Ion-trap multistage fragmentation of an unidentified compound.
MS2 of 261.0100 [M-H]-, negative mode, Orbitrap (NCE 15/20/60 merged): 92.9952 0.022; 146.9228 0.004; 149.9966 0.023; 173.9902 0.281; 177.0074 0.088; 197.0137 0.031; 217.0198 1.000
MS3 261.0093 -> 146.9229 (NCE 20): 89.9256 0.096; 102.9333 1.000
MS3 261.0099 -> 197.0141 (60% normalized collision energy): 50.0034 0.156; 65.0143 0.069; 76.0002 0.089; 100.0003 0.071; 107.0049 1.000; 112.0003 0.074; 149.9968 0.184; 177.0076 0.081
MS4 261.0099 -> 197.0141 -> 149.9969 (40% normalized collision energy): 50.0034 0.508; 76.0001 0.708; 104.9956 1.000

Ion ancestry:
C7H3F6N2O2- -(CHFO2)-> C6H2F5N2- -(CH2FN)-> C5F4N-
{"formula": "C7H4F6N2O2", "smiles": "Cn1nc(C(F)(F)F)c(C(=O)O)c1C(F)(F)F"}
